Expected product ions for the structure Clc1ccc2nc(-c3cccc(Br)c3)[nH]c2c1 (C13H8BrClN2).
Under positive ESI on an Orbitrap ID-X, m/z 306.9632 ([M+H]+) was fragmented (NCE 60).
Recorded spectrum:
|ProductMz|height|annotation|
|:-:|:-:|:-:|
|90.0338|3||
|98.9996|9||
|126.0105|11||
|166.0653|3||
|192.0683|4|C13H8N2+|
|193.0761|15|C13H9N2+|
|227.0372|19|C13H8ClN2+|
|228.0449|100|C13H9ClN2+|
|271.9944|6|C13H9BrN2+|
|306.9635|10|C13H9BrClN2+|
